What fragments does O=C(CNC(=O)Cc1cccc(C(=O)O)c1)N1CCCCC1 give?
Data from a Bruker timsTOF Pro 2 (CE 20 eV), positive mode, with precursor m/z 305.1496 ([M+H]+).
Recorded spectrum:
84.0811;27
86.0966;100
135.0446;5
143.1186;35
192.0663;13
220.0607;27
287.1393;24
305.1509;6
Collision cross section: 174.4
